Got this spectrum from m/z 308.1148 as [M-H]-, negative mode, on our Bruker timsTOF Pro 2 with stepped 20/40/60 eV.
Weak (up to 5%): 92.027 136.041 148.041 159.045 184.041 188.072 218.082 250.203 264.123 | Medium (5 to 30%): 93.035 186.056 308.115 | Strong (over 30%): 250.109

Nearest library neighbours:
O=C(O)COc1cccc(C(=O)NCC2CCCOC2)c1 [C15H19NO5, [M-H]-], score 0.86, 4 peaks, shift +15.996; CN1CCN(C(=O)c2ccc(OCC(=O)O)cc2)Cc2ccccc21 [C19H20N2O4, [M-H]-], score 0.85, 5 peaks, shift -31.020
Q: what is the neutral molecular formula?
C15H19NO6
Major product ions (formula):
250.109 C13H16NO4-; 218.082 C12H12NO3-; 186.056 C11H8NO2-; 148.041 C8H6NO2-; 93.035 C6H5O-
Elucidated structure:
COC1CN(C(=O)c2cccc(OCC(=O)O)c2)CC1OC
